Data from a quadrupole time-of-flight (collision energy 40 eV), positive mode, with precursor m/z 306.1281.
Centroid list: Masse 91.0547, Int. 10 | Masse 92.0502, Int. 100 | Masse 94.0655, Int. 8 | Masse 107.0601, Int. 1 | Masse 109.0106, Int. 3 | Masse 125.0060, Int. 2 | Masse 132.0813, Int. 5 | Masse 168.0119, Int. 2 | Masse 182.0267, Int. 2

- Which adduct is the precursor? [M+H]+
- Neutral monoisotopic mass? 305.1198
- The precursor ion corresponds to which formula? C15H20N3O2S+
- What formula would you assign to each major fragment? 94.0655 C6H8N+; 92.0502 C6H6N+; 91.0547 C7H7+
- m/z 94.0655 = C6H8N+
- Which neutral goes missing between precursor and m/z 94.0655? C9H12N2O2S
- Anything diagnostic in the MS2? 91.0547 = benzyl/tropylium
- Which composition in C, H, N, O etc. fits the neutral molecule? C15H19N3O2S
- Index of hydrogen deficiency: 8
- Annotated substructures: secondary amine, sulfonamide, benzene ring, pyridine
- Predicted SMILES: CN(C)S(=O)(=O)c1ccccc1CNCc1cccnc1
